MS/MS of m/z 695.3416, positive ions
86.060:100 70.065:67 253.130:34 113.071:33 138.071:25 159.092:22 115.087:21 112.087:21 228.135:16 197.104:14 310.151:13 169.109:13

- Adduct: [M+H]+
- If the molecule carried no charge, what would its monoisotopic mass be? 694.3351
- What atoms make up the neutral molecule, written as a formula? C33H43FN10O6
- Fragmentation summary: 253.130 C11H17N4O3+, 86.060 C4H8NO+, 70.065 C4H8N+
- Identify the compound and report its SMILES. NC(=O)C(Cc1c[nH]c2ccccc12)NC(=O)CNC(=O)C(CCCN=C(N)N)NC(=O)C1CC(O)CN1C(=O)C(N)Cc1ccc(F)cc1
- Can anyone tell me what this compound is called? Nemifitide
- Instrument: Orbitrap ID-X
- Collision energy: NCE 45%
